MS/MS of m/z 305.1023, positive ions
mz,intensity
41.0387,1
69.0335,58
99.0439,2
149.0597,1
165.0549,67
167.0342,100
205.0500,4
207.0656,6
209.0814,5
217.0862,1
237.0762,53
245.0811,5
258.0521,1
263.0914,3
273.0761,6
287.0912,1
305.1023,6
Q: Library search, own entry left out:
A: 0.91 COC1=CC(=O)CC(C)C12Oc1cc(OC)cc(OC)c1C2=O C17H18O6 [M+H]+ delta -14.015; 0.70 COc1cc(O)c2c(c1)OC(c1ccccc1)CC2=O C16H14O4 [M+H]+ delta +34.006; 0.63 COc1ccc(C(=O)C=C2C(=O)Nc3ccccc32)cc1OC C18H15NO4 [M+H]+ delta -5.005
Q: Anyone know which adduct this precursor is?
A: [M+H]+
Q: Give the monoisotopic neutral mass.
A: 304.0947
Q: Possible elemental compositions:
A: C16H16O6 (+1.1 ppm), C9H22ClN2O5P (-1.5 ppm), C17H20OS2 (-1.8 ppm), C15H11F3N4 (+4.7 ppm); 28 CHNOPSFCl formulas within 5 ppm
Q: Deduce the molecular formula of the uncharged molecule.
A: C16H16O6
Q: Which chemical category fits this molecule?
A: Organoheterocyclic compounds / Benzofurans
Q: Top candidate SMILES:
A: COC1=CC(=O)CC(C)C12Oc1cc(OC)cc(O)c1C2=O
Q: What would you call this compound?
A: 4-Hydroxy-2',6-dimethoxy-6'-methyl-3H,4'H-spiro[1-benzofuran-2,1'-cyclohex[2]ene]-3,4'-dione
Q: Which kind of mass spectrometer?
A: Orbitrap ID-X
Q: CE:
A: NCE 30
